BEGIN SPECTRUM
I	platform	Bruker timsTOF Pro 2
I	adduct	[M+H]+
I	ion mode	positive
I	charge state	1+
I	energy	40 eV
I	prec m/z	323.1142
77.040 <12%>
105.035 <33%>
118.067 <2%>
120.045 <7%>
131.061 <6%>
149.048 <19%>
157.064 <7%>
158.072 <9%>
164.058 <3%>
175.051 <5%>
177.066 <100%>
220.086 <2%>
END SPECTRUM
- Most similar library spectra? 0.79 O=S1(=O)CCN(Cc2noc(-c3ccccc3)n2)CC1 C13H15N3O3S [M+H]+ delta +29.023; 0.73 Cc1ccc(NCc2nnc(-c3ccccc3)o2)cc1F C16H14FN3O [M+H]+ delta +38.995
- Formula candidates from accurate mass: C17H14N4O3 (+1.0 ppm), C12H14F4N4O2 (+5.1 ppm), C9H19ClN8OS (-6.8 ppm), C13H20ClFN2O4 (-8.2 ppm), C9H21ClF2N4O2S (+8.5 ppm); 64 CHNOPSFCl formulas within 10 ppm
- Chemical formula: C17H14N4O3
- MS2 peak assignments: 177.066 C9H9N2O2+, 158.072 C9H8N3+, 77.040 C6H5+
- Groups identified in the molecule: aniline nitrogen; benzene ring
- Can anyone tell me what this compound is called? 3-methyl-5-{[(5-phenyl-1,2,4-oxadiazol-3-yl)methyl]amino}-2,3-dihydro-1,3-benzoxazol-2-one
- Elucidated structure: Cn1c(=O)oc2ccc(NCc3noc(-c4ccccc4)n3)cc21
